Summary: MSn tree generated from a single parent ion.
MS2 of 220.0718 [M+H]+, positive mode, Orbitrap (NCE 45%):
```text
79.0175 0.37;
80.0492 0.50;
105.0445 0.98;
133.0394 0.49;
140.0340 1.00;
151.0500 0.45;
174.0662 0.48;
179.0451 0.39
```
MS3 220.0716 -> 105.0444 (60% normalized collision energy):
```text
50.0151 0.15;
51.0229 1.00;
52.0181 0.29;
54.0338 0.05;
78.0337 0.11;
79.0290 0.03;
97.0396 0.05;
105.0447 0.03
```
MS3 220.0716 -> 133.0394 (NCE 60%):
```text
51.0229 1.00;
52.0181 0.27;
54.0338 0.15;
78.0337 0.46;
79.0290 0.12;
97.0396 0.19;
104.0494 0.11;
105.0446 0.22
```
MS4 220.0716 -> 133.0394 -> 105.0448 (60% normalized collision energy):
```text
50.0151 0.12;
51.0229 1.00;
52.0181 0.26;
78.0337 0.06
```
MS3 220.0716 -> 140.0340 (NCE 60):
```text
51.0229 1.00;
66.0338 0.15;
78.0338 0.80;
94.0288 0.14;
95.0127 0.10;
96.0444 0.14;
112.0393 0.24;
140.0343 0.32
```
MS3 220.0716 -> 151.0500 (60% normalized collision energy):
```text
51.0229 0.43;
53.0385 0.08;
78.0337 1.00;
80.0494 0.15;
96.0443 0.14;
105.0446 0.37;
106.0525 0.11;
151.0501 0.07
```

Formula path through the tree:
C10H10N3O3+ -(C4H4N2)-> C6H6NO3+
1. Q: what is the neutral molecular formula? C10H9N3O3
2. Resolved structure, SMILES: Cn1cc(-n2cc(C(=O)O)ccc2=O)cn1
